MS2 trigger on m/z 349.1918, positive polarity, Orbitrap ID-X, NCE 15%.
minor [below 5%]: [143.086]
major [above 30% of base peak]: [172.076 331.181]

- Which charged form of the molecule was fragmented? [M+H]+
- MolecularFormula: C22H24N2O2
- Peak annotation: 331.181 C22H23N2O+; 172.076 C11H10NO+
- Degrees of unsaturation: 12
- Enter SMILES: CCn1cc(C(=O)NCC2(C(O)c3ccccc3)CC2)c2ccccc21
